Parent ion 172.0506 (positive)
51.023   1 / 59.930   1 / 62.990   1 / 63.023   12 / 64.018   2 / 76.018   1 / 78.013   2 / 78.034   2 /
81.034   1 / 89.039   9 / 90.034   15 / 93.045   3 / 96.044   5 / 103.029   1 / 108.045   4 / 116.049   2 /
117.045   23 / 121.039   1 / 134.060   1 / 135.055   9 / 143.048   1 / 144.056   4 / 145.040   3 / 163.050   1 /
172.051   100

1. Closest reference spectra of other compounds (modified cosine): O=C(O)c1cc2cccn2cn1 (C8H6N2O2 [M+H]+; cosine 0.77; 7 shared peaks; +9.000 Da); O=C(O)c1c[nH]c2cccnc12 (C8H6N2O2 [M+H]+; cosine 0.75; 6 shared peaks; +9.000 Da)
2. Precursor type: [M+H-H2O]+
3. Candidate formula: C9H7N3O2
4. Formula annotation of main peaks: 96.044 C5H6NO+; 90.034 C6H4N+; 63.023 C5H3+
5. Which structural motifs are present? carboxylic acid, pyridine, pyrazole
6. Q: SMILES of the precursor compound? O=C(O)c1cccnc1-n1cccn1
7. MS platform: Orbitrap ID-X
8. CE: NCE 20/45/60 merged
